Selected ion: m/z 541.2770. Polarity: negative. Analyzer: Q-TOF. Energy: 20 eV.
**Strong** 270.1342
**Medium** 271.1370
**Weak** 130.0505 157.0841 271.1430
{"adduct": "[2M-H]-", "formula": "C13H21NO5", "smiles": "C(=O)(CCC1CCC(C)O1)N1CCOCC1C(=O)O", "name": "4-[3-(5-methyloxolan-2-yl)propanoyl]morpholine-3-carboxylic acid"}
